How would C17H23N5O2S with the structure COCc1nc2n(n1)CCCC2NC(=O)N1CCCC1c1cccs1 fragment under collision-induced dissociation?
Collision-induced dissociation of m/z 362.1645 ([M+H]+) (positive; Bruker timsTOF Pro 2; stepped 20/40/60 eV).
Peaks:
97.011|129[C5H5S+] 103.055|75 134.072|255[C7H8N3+] 135.027|61[C8H7S+] 136.087|141[C7H10N3+] 137.042|357[C8H9S+] 151.098|572[C7H11N4+] 154.069|91[C8H12NS+] 166.098|718[C8H12N3O+] 177.078|567[C8H9N4O+] 180.048|96[C9H10NOS+] 183.125|960[C8H15N4O+] 209.104|260[C9H13N4O2+] 313.112|81[C16H17N4OS+] 330.139|57[C16H20N5OS+] 362.165|1000[C17H24N5O2S+]
